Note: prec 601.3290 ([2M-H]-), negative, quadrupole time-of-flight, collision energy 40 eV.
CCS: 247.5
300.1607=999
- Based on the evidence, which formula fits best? C18H23NO3
- Note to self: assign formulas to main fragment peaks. 300.1607 C18H22NO3-
